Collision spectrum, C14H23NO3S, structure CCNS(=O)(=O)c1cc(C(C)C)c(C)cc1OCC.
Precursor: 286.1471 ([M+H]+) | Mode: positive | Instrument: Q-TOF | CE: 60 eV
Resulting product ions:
77.0398   27% [C6H5+]
79.0555   22%
91.0553   55% [C7H7+]
103.0552   22% [C8H7+]
105.0709   100% [C8H9+]
107.0505   3%
111.0272   4%
115.0550   20% [C9H7+]
117.0704   7% [C9H9+]
119.0502   5%
119.0865   7% [C9H11+]
120.0934   5% [C9H12+]
121.0653   4%
133.0655   38% [C9H9O+]
134.0728   20% [C9H10O+]
135.0268   6%
150.0139   4% [C8H6OS+]
163.0219   4% [C9H7OS+]
165.0376   5% [C9H9OS+]
182.0407   5% [C9H10O2S+]
